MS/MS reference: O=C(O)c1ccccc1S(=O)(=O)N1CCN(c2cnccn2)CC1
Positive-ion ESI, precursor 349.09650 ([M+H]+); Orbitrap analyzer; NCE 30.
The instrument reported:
strong (>30%): 69.05720 [C4H7N+] 96.05553 [C4H6N3+] 210.02202 [C9H8NO3S+]
medium (5-30%): 68.04938 [C4H6N+] 161.08215 [C8H9N4+] 162.08994 [C8H10N4+] 184.99027 [C7H5O4S+] 331.08551 [C15H15N4O3S+]
